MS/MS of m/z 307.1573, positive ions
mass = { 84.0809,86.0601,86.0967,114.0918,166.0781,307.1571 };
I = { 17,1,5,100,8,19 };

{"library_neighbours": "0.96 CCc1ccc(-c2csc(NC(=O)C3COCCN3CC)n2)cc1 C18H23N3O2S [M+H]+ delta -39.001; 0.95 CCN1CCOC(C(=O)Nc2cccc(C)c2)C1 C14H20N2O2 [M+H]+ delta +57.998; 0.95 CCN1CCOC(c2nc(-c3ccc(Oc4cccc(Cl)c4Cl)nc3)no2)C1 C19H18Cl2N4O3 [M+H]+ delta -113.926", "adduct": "[M+H]+", "candidate_formulas": "C15H19FN4O2 (+2.7 ppm), C10H20ClFN8 (+5.5 ppm), C14H23FO6 (+7.0 ppm), C12H23FN4O2S (-8.3 ppm); 26 CHNOPSFCl formulas within 10 ppm", "formula": "C15H19FN4O2", "fragments": "166.0781 C8H9FN3+; 114.0918 C6H12NO+; 84.0809 C5H10N+", "rdbe": "8", "smiles": "CCN1CCOCC1C(=O)Nc1nc2cc(F)ccc2n1C", "instrument": "Bruker timsTOF Pro 2", "collision_energy": "20/40/60 eV combined", "ccs": "171.9"}
